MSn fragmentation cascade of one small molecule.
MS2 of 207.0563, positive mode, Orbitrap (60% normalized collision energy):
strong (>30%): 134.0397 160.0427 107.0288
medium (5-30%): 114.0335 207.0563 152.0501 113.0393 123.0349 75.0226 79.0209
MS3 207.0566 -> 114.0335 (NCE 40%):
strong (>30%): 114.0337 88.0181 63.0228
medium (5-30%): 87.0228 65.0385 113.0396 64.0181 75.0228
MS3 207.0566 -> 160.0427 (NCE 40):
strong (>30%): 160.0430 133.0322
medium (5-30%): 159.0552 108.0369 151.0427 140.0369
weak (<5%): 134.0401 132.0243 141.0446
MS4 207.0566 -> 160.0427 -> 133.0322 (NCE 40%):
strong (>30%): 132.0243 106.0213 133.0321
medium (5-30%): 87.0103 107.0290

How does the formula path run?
C10H8FN2O2+ -(CH3O2)-> C9H5FN2+ -(CHN)-> C8H4FN+
Adduct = [M+H]+
Formula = C10H7FN2O2
Smiles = O=C(O)c1ccn(-c2cccc(F)c2)n1
